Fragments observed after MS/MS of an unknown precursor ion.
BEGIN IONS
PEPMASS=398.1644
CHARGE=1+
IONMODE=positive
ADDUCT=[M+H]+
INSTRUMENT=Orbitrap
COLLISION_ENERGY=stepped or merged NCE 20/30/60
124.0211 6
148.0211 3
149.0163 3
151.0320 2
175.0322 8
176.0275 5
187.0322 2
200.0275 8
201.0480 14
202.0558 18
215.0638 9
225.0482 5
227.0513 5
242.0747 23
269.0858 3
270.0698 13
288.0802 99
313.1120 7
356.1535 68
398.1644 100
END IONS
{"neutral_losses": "C2H2O (ketene) to 356.1535", "formula": "C20H23N5O2S", "smiles": "CC(=O)N1CCN(C(=O)c2cc(C(C)C)n(-c3nc4ccccc4s3)n2)CC1"}
